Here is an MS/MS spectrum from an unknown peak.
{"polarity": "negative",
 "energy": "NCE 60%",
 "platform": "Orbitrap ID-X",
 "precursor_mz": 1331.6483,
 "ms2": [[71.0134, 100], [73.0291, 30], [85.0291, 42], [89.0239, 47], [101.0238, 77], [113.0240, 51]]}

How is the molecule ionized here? [M+HCOO]-. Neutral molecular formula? C60H102O29. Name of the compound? Mogroside V. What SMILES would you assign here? CC(CCC(OC1OC(COC2OC(CO)C(O)C(O)C2O)C(O)C(O)C1OC1OC(CO)C(O)C(O)C1O)C(C)(C)O)C1CCC2(C)C3CC=C4C(CCC(OC5OC(COC6OC(CO)C(O)C(O)C6O)C(O)C(O)C5O)C4(C)C)C3(C)C(O)CC12C. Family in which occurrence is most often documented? Cucurbitaceae.
